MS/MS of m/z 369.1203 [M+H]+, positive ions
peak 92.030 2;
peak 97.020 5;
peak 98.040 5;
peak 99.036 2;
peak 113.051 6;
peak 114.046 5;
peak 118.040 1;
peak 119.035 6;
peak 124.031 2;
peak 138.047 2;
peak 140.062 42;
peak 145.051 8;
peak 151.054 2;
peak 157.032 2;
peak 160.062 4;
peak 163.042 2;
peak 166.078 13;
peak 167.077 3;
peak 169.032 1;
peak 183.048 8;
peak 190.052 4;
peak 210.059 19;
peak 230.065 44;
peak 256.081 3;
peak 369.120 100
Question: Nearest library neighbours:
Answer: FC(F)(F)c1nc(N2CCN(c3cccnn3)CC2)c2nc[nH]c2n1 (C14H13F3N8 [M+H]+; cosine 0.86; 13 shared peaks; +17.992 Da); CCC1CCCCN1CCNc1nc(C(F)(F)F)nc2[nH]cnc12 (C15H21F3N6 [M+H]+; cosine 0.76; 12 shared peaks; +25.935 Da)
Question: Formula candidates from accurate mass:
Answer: C14H12F4N8 (+2.5 ppm), C16H21FN4OS2 (-2.9 ppm), C10H23F3N4O3S2 (-9.1 ppm), C15H18ClFN6O2 (-9.1 ppm); 125 CHNOPSFCl formulas within 10 ppm
Question: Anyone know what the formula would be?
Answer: C14H12F4N8
Question: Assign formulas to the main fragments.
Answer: 230.065 C8H7F3N5+, 210.059 C8H6F2N5+, 166.078 C8H9FN3+, 145.051 C7H5N4+, 140.062 C6H7FN3+, 119.035 C5H3N4+, 114.046 C4H5FN3+, 97.020 C4H2FN2+
Question: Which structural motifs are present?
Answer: piperazine, imidazole, pyrimidine, trifluoromethyl, aryl fluoride
Question: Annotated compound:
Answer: 6-[4-(5-fluoropyrimidin-2-yl)piperazin-1-yl]-2-(trifluoromethyl)-9H-purine
Question: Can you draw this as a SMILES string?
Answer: Fc1cnc(N2CCN(c3nc(C(F)(F)F)nc4[nH]cnc34)CC2)nc1
Question: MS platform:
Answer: Bruker timsTOF Pro 2
Question: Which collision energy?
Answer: 20/40/60 eV combined
Question: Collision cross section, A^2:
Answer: 179.9
